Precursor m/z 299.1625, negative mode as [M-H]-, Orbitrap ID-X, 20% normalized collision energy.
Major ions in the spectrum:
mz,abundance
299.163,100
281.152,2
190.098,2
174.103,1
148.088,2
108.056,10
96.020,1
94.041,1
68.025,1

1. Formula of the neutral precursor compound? C15H20N6O
2. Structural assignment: Cc1cc(NCC2CCC(c3ncn[nH]3)O2)nc(C2CC2)n1
